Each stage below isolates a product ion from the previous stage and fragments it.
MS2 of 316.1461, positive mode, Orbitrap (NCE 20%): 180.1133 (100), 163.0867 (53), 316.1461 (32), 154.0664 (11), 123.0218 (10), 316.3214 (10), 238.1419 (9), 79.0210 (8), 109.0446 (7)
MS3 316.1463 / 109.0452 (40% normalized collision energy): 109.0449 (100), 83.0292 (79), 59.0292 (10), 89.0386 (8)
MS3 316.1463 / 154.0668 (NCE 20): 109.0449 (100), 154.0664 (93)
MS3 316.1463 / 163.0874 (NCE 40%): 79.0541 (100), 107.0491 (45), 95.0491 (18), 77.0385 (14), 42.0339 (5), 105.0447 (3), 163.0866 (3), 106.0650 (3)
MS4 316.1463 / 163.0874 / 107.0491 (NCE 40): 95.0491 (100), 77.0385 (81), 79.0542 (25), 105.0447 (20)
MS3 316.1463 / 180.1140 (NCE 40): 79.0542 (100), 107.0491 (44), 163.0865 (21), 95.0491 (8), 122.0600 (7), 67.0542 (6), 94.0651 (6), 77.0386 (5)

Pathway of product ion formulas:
C17H19FN3O2+, minus C10H13N3O2 gives C7H6F+
C17H19FN3O2+, minus C9H10N2O gives C8H9FNO+
ADDUCT	[M+H-H2O]+
FORMULA	C17H20FN3O3
SMILES	Cc1noc(C2CC(O)C(CNC(=O)Cc3ccc(F)cc3)C2)n1
